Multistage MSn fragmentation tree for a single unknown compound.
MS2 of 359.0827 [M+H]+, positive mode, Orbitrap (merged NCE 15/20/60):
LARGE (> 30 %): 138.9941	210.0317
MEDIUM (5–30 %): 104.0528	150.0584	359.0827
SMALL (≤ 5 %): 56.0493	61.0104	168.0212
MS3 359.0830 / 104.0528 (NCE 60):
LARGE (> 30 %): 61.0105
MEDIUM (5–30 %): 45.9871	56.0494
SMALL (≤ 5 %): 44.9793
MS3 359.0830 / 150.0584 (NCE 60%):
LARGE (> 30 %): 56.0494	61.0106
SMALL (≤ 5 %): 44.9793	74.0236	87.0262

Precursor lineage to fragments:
C15H20ClN2O4S+, minus C11H10ClNO4 gives C4H10NS+
C15H20ClN2O4S+, minus C10H8ClNO2 gives C5H12NO2S+
FORMULA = C15H19ClN2O4S
SMILES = CSCCC(NC(=O)CCNC(=O)c1ccc(Cl)cc1)C(=O)O
